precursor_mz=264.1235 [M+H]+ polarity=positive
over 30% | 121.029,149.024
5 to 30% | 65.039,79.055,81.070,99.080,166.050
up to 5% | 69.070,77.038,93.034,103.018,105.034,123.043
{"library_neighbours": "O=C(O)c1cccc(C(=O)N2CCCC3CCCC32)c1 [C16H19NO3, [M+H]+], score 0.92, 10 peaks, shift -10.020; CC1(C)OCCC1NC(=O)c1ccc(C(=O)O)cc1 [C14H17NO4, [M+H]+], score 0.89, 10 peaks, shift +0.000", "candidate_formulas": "C14H17NO4 (+1.8 ppm), C12H19F2NOS (+2.6 ppm), C15H13N5 (-3.3 ppm), C12H22FNS2 (-5.9 ppm), C15H18FNS (+6.9 ppm); 14 CHNOPSFCl formulas within 10 ppm", "formula": "C14H17NO4", "smiles": "CC1(CNC(=O)c2cccc(C(=O)O)c2)CCCO1", "instrument": "Bruker timsTOF Pro 2", "collision_energy": "40 eV", "ccs": "162.6"}
